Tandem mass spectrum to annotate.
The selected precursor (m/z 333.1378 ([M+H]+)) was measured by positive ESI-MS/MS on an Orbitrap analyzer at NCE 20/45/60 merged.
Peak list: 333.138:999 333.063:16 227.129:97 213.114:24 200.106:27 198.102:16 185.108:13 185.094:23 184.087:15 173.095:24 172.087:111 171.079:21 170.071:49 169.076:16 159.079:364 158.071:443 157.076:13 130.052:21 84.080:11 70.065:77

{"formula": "C16H20N4O2S", "smiles": "CN(C1CCN(c2ncnc3ccccc23)C1)S(=O)(=O)C1CC1"}
